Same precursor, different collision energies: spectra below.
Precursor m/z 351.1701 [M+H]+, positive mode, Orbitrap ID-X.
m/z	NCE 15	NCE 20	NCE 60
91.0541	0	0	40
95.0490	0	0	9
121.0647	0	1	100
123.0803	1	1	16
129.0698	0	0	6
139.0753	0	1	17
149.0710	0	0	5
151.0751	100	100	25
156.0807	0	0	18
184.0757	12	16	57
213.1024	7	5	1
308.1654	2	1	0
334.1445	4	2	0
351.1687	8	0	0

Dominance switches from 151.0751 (C9H11O2+) to 121.0647 (C8H9O+) across the collision energy range.
Fragments	184.0757 C12H10NO+; 156.0807 C11H10N+; 151.0751 C9H11O2+; 139.0753 C8H11O2+; 123.0803 C8H11O+; 121.0647 C8H9O+; 91.0541 C7H7+
Formula	C21H22N2O3
Smiles	O(C)c1ccc(OC)cc1CNC(=O)c1cc(-c2ccccc2)cn1C
Name	N-[(2,5-DIMETHOXYPHENYL)METHYL]-1-METHYL-4-PHENYL-1H-PYRROLE-2-CARBOXAMIDE
